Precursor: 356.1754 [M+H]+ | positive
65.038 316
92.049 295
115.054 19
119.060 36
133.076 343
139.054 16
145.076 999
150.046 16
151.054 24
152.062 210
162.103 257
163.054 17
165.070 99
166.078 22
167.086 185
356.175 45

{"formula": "C23H21N3O", "fragments": "167.086 C13H11+, 165.070 C13H9+, 162.103 C9H12N3+, 145.076 C9H9N2+, 133.076 C8H9N2+, 119.060 C7H7N2+", "smiles": "O=C(NCCc1nc2ccccc2[nH]1)C(c1ccccc1)c1ccccc1", "instrument": "Orbitrap ID-X, MSn scans merged into one pseudo-MS2", "collision_energy": "NCE 20/30/40/60 merged"}
